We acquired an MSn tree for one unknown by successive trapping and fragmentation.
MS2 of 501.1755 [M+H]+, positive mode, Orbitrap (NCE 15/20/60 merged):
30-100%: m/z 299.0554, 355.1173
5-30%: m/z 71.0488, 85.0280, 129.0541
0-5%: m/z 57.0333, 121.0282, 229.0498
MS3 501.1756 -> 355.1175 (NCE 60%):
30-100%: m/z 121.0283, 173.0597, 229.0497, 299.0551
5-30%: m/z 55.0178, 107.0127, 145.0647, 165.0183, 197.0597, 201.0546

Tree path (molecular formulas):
C26H29O10+ -(C6H10O4)-> C20H19O6+
Which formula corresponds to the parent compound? C26H28O10. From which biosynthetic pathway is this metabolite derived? Shikimates and Phenylpropanoids > Flavonoids > Flavonols. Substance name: Baohuoside II. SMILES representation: CC(C)=CCc1c(O)cc(O)c2c(=O)c(OC3OC(C)C(O)C(O)C3O)c(-c3ccc(O)cc3)oc12.
